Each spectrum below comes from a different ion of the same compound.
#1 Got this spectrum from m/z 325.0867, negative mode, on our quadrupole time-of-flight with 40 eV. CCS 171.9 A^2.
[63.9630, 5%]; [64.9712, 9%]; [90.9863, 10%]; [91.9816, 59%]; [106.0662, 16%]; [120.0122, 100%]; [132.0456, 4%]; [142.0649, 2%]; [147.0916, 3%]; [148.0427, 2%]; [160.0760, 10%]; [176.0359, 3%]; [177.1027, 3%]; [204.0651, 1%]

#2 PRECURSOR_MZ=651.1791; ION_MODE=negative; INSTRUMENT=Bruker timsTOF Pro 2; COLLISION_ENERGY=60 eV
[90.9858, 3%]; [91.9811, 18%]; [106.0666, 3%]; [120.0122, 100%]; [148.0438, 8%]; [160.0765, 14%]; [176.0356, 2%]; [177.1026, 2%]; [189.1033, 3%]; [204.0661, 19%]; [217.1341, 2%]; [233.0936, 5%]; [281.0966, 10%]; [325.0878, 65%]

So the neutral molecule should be 326.0940 from 325.0867 as [M-H]-, 326.0932 from 651.1791 as [2M-H]-.
Question: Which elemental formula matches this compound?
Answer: C14H18N2O5S
Question: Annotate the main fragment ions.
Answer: from the [2M-H]- precursor, 281.0966 C13H17N2O3S-, 160.0765 C10H10NO-, 148.0438 C5H10NO2S-, 120.0122 C3H6NO2S-, 91.9811 CH2NO2S-
Question: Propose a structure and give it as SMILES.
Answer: Cc1ccc(C(=O)O)cc1NC(=O)CCN1CCCS1(=O)=O
Question: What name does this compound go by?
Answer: 3-[3-(1,1-dioxo-1lambda6,2-thiazolidin-2-yl)propanamido]-4-methylbenzoic acid
